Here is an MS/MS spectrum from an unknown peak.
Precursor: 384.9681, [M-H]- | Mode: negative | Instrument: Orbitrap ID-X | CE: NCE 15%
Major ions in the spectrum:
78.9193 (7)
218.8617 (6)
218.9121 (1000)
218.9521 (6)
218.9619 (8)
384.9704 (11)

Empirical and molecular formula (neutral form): C14H15BrN2O2S2. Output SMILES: CC(C)C(=NNS(=O)(=O)c1ccc(Br)cc1)c1cccs1. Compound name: 4-bromo-N'-[2-methyl-1-(2-thienyl)propylidene]benzenesulfonohydrazide.
